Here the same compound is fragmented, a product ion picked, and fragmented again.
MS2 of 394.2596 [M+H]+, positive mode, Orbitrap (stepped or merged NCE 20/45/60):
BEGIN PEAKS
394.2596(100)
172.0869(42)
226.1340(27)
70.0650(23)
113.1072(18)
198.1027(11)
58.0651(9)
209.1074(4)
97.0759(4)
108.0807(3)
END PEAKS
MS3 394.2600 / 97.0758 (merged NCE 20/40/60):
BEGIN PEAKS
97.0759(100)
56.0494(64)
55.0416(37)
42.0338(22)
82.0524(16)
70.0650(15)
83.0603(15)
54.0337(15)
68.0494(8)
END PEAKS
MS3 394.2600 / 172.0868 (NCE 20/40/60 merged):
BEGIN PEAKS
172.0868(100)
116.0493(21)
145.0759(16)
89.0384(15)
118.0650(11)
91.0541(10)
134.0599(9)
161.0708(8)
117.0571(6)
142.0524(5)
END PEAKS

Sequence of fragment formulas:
C23H32N5O+, minus C18H23N3O gives C5H9N2+
C23H32N5O+, minus C13H22N2O gives C10H10N3+
Which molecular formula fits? C23H31N5O
Connectivity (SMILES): CN1CCN(CC#CCOC2CCN(c3nc4c(cc3C#N)CCC4)CC2)CC1
